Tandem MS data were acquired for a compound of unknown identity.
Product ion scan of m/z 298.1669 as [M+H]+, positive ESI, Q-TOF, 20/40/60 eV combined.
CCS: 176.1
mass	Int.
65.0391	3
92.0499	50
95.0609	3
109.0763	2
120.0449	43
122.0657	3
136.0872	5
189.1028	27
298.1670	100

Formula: C16H19N5O
Smiles: N1(C(=O)c2cccnc2C)CCN(c2ccnc(C)n2)CC1
Name: 2-methyl-4-[4-(2-methylpyridine-3-carbonyl)piperazin-1-yl]pyrimidine
